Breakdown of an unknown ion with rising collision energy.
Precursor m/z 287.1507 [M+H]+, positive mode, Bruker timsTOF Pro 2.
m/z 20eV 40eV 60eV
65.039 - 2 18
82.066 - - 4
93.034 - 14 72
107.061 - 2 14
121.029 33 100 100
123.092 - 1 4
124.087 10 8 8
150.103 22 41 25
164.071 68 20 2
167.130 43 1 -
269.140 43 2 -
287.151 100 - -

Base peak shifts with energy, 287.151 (C15H19N4O2+) first, then 121.029 (C7H5O2+) at the top of the ramp.
Q: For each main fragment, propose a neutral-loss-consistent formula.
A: 269.140 C15H17N4O+, 167.130 C8H15N4+, 164.071 C9H10NO2+, 150.103 C8H12N3+, 124.087 C6H10N3+, 121.029 C7H5O2+, 107.061 C6H7N2+, 93.034 C6H5O+
Q: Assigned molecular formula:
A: C15H18N4O2
Q: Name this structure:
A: N-{2-[(4,6-dimethylpyrimidin-2-yl)amino]ethyl}-4-hydroxybenzamide
Q: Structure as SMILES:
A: Cc1cc(C)nc(NCCNC(=O)c2ccc(O)cc2)n1
